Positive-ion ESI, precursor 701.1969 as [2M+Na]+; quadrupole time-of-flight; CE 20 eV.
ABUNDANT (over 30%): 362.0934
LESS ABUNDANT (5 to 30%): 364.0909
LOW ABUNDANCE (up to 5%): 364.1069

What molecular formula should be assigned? C18H17N3O2S.
